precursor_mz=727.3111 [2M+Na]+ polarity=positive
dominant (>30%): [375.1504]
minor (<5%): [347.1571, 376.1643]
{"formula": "C18H22F2N2O3", "instrument": "Bruker timsTOF Pro 2", "collision_energy": "40 eV", "ccs": "255.9"}
